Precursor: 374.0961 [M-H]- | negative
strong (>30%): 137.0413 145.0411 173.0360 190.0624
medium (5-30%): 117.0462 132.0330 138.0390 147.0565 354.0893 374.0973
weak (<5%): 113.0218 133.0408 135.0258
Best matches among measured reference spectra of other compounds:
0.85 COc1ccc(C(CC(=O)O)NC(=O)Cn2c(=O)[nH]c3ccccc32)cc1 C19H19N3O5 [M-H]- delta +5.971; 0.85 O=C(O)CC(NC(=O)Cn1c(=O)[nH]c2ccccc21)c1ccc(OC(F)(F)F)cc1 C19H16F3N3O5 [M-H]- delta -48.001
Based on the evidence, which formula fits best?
C18H15F2N3O4
What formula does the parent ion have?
C18H14F2N3O4-
Which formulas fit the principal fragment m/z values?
354.0893 C18H13FN3O4-, 190.0624 C9H8N3O2-, 173.0360 C9H5N2O2-, 147.0565 C8H7N2O-, 145.0411 C8H5N2O-, 137.0413 C8H6FO-, 132.0330 C7H4N2O-, 117.0462 C7H5N2-
What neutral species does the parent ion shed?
FH (hydrogen fluoride) to 354.0893
Please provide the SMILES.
O=C(O)CC(NC(=O)Cn1c(=O)[nH]c2ccccc21)c1ccc(F)cc1F
Instrument:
Bruker timsTOF Pro 2
Collision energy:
stepped 20/40/60 eV
Collision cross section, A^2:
180.9
